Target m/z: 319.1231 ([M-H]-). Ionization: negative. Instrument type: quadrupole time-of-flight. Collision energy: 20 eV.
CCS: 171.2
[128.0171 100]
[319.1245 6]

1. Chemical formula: C15H20N4O2S
2. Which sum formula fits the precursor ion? C15H19N4O2S-
3. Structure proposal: Cc1sc(=O)n(CCC(=O)NCCNc2ccccn2)c1C
